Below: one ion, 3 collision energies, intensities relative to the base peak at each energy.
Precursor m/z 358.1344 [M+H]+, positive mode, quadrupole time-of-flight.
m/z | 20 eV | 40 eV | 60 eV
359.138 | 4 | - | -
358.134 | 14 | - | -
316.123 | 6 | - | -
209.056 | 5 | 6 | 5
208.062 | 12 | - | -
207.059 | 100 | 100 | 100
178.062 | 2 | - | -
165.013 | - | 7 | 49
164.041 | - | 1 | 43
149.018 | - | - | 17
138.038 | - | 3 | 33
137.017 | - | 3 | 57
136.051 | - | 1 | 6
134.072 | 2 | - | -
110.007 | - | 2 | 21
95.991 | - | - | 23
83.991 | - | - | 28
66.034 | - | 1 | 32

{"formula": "C17H19N5O2S", "smiles": "CC(=O)Nc1ncccc1NC(=O)c1cc2c(C(C)C)nn(C)c2s1"}
